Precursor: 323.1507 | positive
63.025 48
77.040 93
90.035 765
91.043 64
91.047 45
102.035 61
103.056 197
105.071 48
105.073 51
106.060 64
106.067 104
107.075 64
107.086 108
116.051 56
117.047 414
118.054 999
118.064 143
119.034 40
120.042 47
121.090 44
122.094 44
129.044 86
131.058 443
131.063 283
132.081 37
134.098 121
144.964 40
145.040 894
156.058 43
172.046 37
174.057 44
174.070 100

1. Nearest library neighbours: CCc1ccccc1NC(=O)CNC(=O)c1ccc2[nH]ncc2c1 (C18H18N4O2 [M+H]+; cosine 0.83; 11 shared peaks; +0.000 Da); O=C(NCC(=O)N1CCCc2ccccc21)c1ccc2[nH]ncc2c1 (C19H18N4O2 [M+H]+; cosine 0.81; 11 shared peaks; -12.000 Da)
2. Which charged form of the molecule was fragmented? [M+H]+
3. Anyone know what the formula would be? C18H18N4O2
4. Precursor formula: C18H19N4O2+
5. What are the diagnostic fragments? 77.040 = phenyl
6. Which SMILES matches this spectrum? Cc1cccc(C)c1NC(=O)CNC(=O)c1ccc2[nH]ncc2c1
7. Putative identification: N-(2,6-dimethylphenyl)-2-[(1H-indazol-5-yl)formamido]acetamide
8. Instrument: Bruker timsTOF Pro 2
9. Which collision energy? 60 eV
10. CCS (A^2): 196.3
